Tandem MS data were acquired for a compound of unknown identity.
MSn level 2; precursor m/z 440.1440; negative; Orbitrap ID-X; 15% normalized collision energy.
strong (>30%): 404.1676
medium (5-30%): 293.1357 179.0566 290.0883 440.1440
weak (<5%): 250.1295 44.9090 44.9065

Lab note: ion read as [M+Cl]-, so M = 440.1440 - 34.9694 = 405.1746 Da.
Elemental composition C17H23N7O5 (-3.6 ppm, RDBE 10), picked from 57 formulas within 5 ppm.
Here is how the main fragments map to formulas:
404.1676 C17H22N7O5-, loss of hydrogen chloride (ClH)
293.1357 C12H17N6O3-, loss of C5H6ClNO2
290.0883 C12H12N5O4-, loss of C5H11ClN2O
179.0566 C7H7N4O2-, loss of C10H16ClN3O3
Identified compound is Taltirelin; C17H23N7O5; N1(C)C(=O)CC(C(=O)NC(Cc2cnc[nH]2)C(=O)N2CCCC2C(N)=O)NC1=O
Chemical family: Organic acids and derivatives > Carboxylic acids and derivatives > Amino acids, peptides, and analogues
